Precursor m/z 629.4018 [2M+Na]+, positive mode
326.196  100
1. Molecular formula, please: C16H25N5O
2. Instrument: Bruker timsTOF Pro 2
3. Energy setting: 20 eV
4. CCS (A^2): 252.4
